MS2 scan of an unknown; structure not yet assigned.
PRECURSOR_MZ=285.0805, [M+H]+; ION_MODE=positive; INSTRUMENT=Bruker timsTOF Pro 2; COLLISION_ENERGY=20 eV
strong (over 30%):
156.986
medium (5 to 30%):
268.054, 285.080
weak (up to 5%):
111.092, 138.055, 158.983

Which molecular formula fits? C13H14ClFN2O2
Please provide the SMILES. CC1CN(C(=O)c2ccc(F)cc2Cl)CC1C(N)=O
